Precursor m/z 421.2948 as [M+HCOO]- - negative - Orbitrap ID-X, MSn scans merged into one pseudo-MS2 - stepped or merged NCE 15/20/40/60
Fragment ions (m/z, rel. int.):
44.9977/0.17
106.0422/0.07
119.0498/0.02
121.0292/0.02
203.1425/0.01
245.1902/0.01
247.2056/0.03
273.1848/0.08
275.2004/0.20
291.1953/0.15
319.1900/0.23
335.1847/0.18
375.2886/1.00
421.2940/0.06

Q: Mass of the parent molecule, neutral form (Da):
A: 376.2977
Q: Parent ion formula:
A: C25H41O5-
Q: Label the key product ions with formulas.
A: 375.2886 C24H39O3-; 275.2004 C18H27O2-; 44.9977 CHO2-
Q: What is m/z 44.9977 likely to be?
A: CHO2-
Q: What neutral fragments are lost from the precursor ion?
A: CH2O2 (formic acid from the adduct) to 375.2886
Q: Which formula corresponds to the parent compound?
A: C24H40O3
Q: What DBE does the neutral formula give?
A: 5
Q: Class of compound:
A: Bile acids, alcohols and derivatives
Q: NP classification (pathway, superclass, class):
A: Terpenoids > Steroids
Q: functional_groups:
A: carboxylic acid, alcohol, steroid-type tetracycle
Q: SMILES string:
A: CC(CCC(=O)O)C1CCC2C3CCC4CC(O)CCC4(C)C3CCC12C
Q: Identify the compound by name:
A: Lithocholic acid
Q: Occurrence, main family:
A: Hominidae
